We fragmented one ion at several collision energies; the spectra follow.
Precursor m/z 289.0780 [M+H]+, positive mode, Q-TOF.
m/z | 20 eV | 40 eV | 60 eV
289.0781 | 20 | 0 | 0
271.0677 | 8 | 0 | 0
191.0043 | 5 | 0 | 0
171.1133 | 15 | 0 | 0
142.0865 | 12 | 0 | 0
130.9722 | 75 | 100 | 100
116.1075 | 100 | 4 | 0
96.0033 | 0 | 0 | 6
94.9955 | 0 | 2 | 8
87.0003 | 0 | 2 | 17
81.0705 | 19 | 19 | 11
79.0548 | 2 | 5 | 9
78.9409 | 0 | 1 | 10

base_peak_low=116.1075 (C6H14NO+); base_peak_high=130.9722 (C5H4ClS+)
{"formula": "C12H17ClN2O2S", "smiles": "O=C(NCc1ccc(Cl)s1)NC1CCC(CO)C1", "name": "1-[(5-chlorothiophen-2-yl)methyl]-3-[(1S,3R)-3-(hydroxymethyl)cyclopentyl]urea"}
